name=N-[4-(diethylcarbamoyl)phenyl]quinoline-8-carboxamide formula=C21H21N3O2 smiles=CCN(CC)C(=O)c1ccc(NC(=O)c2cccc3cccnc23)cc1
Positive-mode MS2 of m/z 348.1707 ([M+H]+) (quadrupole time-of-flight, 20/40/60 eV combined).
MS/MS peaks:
101.0390 (2) | 128.0501 (30) | 156.0451 (100) | 275.0824 (24) | 330.1612 (3) | 348.1718 (38)
